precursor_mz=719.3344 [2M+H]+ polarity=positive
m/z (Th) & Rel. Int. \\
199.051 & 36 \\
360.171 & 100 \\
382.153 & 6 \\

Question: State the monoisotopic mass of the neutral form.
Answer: 359.1634
Question: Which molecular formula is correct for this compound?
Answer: C22H21N3O2
Question: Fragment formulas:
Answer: 360.171 C22H22N3O2+; 199.051 C11H7N2O2+
Question: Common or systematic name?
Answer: 2-[3-(2-benzylpyrrolidine-1-carbonyl)phenoxy]pyrazine
Question: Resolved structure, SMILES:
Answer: O=C(c1cccc(Oc2cnccn2)c1)N1CCCC1Cc1ccccc1
Question: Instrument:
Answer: Bruker timsTOF Pro 2
Question: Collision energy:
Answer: 20/40/60 eV combined
Question: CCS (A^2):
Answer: 263.0
